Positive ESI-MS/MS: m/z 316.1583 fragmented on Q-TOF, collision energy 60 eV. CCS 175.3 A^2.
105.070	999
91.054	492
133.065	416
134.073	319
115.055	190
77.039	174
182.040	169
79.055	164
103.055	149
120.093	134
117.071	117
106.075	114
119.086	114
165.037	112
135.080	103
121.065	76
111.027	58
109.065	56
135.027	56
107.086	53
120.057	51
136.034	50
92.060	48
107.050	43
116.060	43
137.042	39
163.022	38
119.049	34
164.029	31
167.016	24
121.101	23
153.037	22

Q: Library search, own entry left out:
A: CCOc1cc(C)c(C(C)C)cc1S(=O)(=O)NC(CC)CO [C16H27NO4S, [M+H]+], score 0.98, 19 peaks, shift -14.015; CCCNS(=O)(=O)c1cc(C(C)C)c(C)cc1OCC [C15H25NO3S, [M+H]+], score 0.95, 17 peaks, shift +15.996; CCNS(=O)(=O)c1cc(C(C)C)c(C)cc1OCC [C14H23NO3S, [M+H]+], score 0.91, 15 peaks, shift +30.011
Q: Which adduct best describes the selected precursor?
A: [M+H]+
Q: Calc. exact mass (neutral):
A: 315.1504
Q: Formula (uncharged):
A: C15H25NO4S
Q: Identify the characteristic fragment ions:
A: 91.054 = benzyl/tropylium; 77.039 = phenyl
Q: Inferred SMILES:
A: CCOc1cc(C)c(C(C)C)cc1S(=O)(=O)NCCCO
